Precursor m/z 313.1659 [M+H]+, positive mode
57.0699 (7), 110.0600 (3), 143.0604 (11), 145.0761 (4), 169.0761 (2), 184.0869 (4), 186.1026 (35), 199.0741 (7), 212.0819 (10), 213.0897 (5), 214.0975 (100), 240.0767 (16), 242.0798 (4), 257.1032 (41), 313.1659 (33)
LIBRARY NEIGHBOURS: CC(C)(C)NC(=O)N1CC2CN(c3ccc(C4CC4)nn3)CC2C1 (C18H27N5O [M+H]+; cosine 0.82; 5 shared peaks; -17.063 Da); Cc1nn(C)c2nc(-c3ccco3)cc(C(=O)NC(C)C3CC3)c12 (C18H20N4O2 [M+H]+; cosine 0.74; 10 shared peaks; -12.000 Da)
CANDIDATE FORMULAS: C17H20N4O2 (0.0 ppm), C9H22ClFN8O (-0.9 ppm), C9H24N6O4S (+2.1 ppm), C14H26F2O3S (+5.0 ppm); 17 CHNOPSFCl formulas within 5 ppm
FORMULA: C17H20N4O2
SMILES: CCC(C)NC(=O)c1cc2c(=O)n3cccc(C)c3nc2n1C
INSTRUMENT: Orbitrap ID-X
COLLISION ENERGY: NCE 45%
